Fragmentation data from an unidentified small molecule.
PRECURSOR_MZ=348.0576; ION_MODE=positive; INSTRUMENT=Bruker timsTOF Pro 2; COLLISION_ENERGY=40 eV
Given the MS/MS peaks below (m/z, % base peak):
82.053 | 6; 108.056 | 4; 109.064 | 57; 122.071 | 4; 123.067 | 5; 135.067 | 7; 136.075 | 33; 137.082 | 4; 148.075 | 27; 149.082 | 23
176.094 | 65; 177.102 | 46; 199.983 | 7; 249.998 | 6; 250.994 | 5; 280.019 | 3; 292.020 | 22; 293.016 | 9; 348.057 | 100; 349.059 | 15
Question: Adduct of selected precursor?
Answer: [M+H]+
Question: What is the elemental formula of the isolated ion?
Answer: C13H15BrN7+
Question: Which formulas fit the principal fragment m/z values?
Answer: 177.102 C8H11N5+; 176.094 C8H10N5+; 148.075 C7H8N4+
Question: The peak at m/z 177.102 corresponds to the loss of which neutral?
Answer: C5H4BrN2
Question: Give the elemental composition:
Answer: C13H14BrN7
Question: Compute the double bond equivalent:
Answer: 10
Question: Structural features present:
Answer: aniline nitrogen, pyrimidine, aryl bromide
Question: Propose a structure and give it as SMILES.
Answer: Cc1cc(N(C)Cc2ncc(Br)cn2)n2nc(C)nc2n1
